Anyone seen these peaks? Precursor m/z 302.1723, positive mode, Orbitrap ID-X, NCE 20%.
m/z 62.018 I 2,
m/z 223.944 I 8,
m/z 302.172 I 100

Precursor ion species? [M+NH4]+
Monoisotopic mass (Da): 284.1386
Determine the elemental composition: C14H16N6O
Formula, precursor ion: C14H20N7O+
Predicted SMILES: Cn1ncc2c(Nc3ccccc3)nc(NCCO)nc21
